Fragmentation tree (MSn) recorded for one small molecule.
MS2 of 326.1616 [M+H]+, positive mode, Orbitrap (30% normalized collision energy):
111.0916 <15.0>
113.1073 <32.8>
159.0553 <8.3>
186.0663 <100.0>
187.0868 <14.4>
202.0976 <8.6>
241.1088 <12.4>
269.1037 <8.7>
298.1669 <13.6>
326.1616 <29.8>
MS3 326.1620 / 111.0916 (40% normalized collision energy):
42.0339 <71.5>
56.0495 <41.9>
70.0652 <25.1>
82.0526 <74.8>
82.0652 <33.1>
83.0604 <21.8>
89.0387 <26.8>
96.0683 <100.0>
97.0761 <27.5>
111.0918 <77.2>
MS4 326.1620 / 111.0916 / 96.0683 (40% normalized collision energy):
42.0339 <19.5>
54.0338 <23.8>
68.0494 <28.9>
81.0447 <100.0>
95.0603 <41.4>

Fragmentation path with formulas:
C17H20N5O2+, minus C11H9N3O2 gives C6H11N2+, minus CH3 gives C5H8N2+
Q: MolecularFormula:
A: C17H19N5O2
Q: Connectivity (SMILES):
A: Cc1ccc(-n2cnnc2)c(C(=O)N2CCN(C3CC3)C(=O)C2)c1
